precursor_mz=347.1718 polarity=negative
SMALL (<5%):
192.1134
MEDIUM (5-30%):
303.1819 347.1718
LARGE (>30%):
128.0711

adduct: [M-H]-
neutral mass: 348.1798
candidate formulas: C17H32O3S2 (-0.6 ppm), C15H26F2N4OS (-1.3 ppm), C12H24F4N4O3 (+1.8 ppm), C17H24N4O4 (-1.9 ppm), C17H30ClFN2S (-3.3 ppm); 19 CHNOPSFCl formulas within 5 ppm
formula: C17H24N4O4
neutral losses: CO2 (carbon dioxide) to 303.1819
smiles: CN(CC(=O)N1CCCC(C(=O)O)C1)C(=O)C1CC1c1cnn(C)c1
instrument: Orbitrap ID-X
collision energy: NCE 30
